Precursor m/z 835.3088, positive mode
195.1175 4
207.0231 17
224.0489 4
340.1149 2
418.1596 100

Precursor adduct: [2M+H]+. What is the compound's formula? C24H23N3O2S. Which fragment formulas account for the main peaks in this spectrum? 224.0489 C9H10N3O2S+, 195.1175 C15H15+. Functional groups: amide; benzene ring; thiophene; pyrimidine. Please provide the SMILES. Cc1c(C(=O)NCC(C)(c2ccccc2)c2ccccc2)sc2ncn(C)c(=O)c12. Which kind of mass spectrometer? Bruker timsTOF Pro 2. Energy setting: 40 eV. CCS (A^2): 288.9.
